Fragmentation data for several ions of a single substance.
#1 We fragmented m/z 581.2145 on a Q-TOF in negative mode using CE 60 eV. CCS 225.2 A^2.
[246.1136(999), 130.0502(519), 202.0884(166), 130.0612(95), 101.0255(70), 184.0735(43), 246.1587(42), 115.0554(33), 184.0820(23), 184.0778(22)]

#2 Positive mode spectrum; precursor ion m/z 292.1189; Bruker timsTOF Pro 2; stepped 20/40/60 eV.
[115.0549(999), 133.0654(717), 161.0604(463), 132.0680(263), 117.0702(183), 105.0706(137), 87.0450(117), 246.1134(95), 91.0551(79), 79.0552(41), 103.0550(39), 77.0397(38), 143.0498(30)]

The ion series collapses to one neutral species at 291.1109 from 581.2145 as [2M-H]-, 291.1116 from 292.1189 as [M+H]+.
Formula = C15H17NO5
Fragments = from the [2M-H]- precursor, 246.1136 C14H16NO3-, 184.0735 C9H12O4-, 130.0502 C5H8NO3-, 115.0554 C9H7-, 101.0255 C4H5O3-
Smiles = C1COC(C(=O)NC2CC(C(=O)O)c3ccccc32)CO1
